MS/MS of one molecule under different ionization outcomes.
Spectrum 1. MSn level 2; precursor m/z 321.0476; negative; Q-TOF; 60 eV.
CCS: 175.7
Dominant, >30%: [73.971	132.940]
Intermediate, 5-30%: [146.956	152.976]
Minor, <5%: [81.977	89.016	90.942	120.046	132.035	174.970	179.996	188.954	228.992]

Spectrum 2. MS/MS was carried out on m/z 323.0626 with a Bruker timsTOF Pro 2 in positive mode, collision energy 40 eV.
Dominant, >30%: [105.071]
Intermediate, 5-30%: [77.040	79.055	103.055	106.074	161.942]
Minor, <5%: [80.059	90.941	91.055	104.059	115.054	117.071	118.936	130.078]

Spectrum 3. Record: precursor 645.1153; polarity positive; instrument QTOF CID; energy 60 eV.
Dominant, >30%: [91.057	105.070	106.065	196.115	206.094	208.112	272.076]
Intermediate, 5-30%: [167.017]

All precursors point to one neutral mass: 322.0549 from 321.0476 as [M-H]-, 322.0553 from 323.0626 as [M+H]+, 322.0540 from 645.1153 as [2M+H]+.
Question: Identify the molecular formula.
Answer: C15H15ClN2O2S
Question: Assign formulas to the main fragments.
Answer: from the [M-H]- precursor, 146.956 C4H2ClNOS-; 132.940 C3ClNOS-; 81.977 C3NS-
Question: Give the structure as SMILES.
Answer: C=CCN(CCc1ccccc1)C(=O)c1snc(O)c1Cl
